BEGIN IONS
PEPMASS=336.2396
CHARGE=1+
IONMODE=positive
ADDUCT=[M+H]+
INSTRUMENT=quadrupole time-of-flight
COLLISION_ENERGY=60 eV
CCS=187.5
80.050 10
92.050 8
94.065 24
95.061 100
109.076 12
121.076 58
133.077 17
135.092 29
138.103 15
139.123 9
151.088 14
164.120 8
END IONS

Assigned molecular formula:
C17H29N5O2
Structural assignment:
CN1CCN(C(=O)CCN2CC(CO)C(c3cnn(C)c3)C2)CC1
